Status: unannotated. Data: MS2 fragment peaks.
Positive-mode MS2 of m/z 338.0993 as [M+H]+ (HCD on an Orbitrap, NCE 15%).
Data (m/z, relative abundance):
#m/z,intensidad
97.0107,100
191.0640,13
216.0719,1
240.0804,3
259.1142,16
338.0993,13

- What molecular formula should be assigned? C15H19N3O2S2
- Top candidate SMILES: CS(=O)(=O)c1ccc(N2CCN(Cc3cccs3)CC2)nc1
